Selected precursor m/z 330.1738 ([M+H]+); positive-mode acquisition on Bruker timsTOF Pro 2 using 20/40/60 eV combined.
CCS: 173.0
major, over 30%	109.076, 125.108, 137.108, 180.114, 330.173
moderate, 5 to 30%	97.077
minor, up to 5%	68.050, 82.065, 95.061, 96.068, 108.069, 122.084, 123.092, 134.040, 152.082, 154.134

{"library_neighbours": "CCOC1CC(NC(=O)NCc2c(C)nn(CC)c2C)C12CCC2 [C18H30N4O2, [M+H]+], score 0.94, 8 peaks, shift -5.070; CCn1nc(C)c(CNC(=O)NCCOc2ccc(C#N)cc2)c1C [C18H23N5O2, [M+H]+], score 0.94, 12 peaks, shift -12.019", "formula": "C17H20FN5O", "smiles": "CCn1nc(C)c(CNC(=O)NCc2ccc(C#N)cc2F)c1C"}
